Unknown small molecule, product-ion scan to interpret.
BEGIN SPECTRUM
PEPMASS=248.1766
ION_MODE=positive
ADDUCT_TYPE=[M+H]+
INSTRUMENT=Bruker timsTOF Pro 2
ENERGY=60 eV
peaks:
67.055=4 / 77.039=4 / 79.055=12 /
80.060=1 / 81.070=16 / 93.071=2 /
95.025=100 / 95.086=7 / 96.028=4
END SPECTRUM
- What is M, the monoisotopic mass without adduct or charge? 247.1685
- Elemental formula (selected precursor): C14H22N3O+
- Top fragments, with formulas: 95.086 C7H11+; 95.025 C4H3N2O+; 81.070 C6H9+; 79.055 C6H7+; 77.039 C6H5+
- Peak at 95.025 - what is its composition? C4H3N2O+
- Neutral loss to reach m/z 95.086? C7H11N3O
- Elemental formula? C14H21N3O
- Index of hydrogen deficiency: 6
- What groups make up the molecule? amide, pyrazole
- Inferred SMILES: O=C(NC1CCCCC12CCCC2)c1cc[nH]n1
